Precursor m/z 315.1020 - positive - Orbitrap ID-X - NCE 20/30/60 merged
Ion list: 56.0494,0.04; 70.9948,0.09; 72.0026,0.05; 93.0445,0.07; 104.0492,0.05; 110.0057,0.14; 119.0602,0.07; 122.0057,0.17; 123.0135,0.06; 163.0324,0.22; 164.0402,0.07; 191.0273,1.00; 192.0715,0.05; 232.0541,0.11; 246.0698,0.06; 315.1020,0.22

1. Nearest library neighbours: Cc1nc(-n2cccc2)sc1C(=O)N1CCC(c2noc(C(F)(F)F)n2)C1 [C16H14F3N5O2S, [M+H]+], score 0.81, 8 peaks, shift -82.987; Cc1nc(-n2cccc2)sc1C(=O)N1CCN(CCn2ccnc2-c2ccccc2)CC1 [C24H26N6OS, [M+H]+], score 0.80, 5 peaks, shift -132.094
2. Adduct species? [M+H]+
3. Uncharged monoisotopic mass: 314.0950
4. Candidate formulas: C14H14N6OS (-0.8 ppm), C15H20Cl2N2O (-1.7 ppm), C11H12F2N6O3 (+2.6 ppm); 30 CHNOPSFCl formulas within 5 ppm
5. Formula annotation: C14H14N6OS
6. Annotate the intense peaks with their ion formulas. 246.0698 C12H12N3OS+, 232.0541 C11H10N3OS+, 191.0273 C9H7N2OS+, 164.0402 C8H8N2S+, 163.0324 C8H7N2S+, 110.0057 C5H4NS+, 93.0445 C5H5N2+, 56.0494 C3H6N+
7. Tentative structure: Cc1nc(-n2cccc2)sc1C(=O)N1CC(n2ccnn2)C1
